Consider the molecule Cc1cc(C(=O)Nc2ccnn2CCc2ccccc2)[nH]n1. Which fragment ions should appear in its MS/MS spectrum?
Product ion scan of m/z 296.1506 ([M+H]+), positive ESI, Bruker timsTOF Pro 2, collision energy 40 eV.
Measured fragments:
mzs = { 77.0395, 79.0551, 103.0550, 105.0706, 109.0403, 174.0781 };
intensities = { 115, 141, 138, 999, 303, 75 };
ann = ["C6H5+", "C6H7+", "C8H7+", "C8H9+", "C5H5N2O+", "C8H8N5+"]
CCS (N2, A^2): 170.5
